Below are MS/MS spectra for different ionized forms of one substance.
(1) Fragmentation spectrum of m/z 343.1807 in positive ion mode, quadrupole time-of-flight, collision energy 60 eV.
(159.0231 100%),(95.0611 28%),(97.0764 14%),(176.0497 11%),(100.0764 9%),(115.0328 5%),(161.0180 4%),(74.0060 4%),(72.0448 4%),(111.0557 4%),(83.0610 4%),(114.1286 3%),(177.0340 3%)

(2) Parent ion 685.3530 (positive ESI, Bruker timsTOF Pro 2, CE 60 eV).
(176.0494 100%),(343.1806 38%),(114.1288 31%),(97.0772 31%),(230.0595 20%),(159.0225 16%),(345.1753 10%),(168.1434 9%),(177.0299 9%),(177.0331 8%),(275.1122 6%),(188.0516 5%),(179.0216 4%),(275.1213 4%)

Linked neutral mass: 342.1734 from 343.1807 as [M+H]+, 342.1729 from 685.3530 as [2M+H]+
formula: C15H26N4O3S
fragments: from the [2M+H]+ precursor, 230.0595 C8H12N3O3S+; 177.0331 C5H9N2O3S+; 159.0225 C5H7N2O2S+; 114.1288 C7H16N+; 97.0772 C5H9N2+
smiles: CCN(C(=O)CCNS(=O)(=O)c1cn(C)c(C)n1)C1CCCC1
